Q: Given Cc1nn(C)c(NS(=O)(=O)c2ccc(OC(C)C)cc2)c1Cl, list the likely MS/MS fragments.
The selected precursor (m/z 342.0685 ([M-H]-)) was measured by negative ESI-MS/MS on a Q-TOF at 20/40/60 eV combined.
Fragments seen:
92.0269 : 16
106.0409 : 3 C5H4N3-
108.0220 : 21
129.0106 : 2
130.0298 : 6
155.9890 : 7
156.0458 : 12
172.0649 : 6
199.0753 : 8
235.0523 : 4
299.0144 : 25 C11H10ClN3O3S-
342.0689 : 100 C14H17ClN3O3S-
CCS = 178.3
